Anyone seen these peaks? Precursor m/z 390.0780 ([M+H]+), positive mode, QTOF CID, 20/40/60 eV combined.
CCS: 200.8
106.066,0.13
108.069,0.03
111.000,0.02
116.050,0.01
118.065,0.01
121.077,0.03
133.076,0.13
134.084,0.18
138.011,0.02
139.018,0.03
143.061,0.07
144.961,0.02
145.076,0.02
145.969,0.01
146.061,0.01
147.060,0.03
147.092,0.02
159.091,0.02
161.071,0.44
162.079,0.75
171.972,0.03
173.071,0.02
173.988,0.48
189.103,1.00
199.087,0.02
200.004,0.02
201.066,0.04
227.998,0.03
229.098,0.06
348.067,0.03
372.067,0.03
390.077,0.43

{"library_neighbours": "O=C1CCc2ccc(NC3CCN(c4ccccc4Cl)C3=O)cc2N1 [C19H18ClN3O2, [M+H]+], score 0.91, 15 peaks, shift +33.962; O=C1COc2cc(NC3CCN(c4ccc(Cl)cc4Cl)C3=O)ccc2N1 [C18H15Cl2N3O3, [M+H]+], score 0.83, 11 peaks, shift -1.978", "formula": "C19H17Cl2N3O2", "fragments": "229.098 C13H13N2O2+, 189.103 C11H13N2O+, 173.988 C7H6Cl2N+, 161.071 C9H9N2O+, 143.061 C9H7N2+, 134.084 C8H10N2+, 133.076 C8H9N2+, 106.066 C7H8N+", "smiles": "O=C1CCc2ccc(NC3CCN(c4ccc(Cl)c(Cl)c4)C3=O)cc2N1"}
